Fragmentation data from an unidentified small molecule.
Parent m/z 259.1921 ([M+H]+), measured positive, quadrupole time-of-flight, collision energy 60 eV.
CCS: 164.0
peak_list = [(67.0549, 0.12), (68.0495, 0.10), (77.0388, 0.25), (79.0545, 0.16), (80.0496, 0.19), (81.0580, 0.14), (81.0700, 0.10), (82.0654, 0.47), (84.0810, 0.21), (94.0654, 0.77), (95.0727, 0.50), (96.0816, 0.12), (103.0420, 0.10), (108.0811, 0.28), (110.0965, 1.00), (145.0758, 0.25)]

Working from [M+H]+: M = 259.1921 - 1.0073 = 258.1848 Da.
With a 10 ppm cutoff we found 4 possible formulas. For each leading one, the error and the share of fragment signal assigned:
C15H22N4 +1.5 ppm, 100%
C12H23FN4O -3.0 ppm, 90%
C14H27ClN2 -5.6 ppm, 58%
C14H26O4 +6.6 ppm, 5%
Most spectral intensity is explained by C15H22N4; it sits at +1.5 ppm with RDBE 7.
Product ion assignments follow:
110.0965 C7H12N+, loss of C8H11N3
108.0811 C7H10N+, loss of C8H13N3
95.0727 C6H9N+, loss of C9H14N3
94.0654 C6H8N+, loss of C9H15N3
82.0654 C5H8N+, loss of C10H15N3
Interpreted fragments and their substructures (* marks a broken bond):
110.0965 *CC1CCN(C*)CC1
108.0811 *CC1CCN(C*)CC1
82.0654 *C1CCN(*)CC1
This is 1-{1-[(1-methyl-1H-1,3-benzodiazol-2-yl)methyl]piperidin-4-yl}methanamine (C15H22N4): Cn1c(CN2CCC(CN)CC2)nc2ccccc21
